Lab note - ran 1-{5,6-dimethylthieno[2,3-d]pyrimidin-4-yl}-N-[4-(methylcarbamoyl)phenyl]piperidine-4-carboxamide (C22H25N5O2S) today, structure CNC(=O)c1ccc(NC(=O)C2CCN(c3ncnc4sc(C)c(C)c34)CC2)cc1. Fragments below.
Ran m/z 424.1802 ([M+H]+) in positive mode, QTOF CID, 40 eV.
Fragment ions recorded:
120.0455,0.05 "C7H6NO+"
180.0599,0.03 "C8H10N3S+"
192.0600,0.56 "C9H10N3S+"
218.0757,0.04 "C11H12N3S+"
244.0908,0.05 "C13H14N3S+"
246.1069,0.43 "C13H16N3S+"
256.0930,0.05
274.1020,1.00 "C14H16N3OS+"
393.1397,0.02 "C21H21N4O2S+"
424.1811,0.08 "C22H26N5O2S+"
